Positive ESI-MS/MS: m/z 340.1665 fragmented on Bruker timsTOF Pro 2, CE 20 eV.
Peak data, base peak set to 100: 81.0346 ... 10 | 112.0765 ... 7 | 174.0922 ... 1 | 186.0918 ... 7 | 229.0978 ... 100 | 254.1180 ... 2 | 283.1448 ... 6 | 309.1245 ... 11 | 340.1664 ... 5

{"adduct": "[M+H]+", "precursor_ion": "C19H22N3O3+", "fragments": "309.1245 C18H17N2O3+; 229.0978 C13H13N2O2+; 186.0918 C12H12NO+; 112.0765 C6H10NO+; 81.0346 C5H5O+", "neutral_losses": "CH5N (methylamine) to 309.1245", "formula": "C19H21N3O3", "rdbe": "11", "smiles": "Cc1ccc(-c2nc(CCNC(=O)N(C)Cc3ccco3)co2)cc1"}
